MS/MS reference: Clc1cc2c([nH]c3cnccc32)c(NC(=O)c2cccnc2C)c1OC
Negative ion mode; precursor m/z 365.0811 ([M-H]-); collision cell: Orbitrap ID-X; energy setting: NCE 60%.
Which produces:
mz,intensity,formula
41.998,9,CNO-
166.041,19,
182.048,8,
194.035,49,C11H4N3O-
203.001,11,
208.051,45,C12H6N3O-
229.017,10,C12H6ClN2O-
230.012,100,C11H5ClN3O-
231.020,12,
242.072,11,
256.999,13,C12H4ClN3O2-
258.007,97,C12H5ClN3O2-
269.083,9,C17H9N4-
270.066,75,
285.077,38,C17H9N4O-
306.042,10,C17H9ClN3O-
313.072,20,C18H9N4O2-
314.080,21,C18H10N4O2-
333.054,18,C18H10ClN4O-
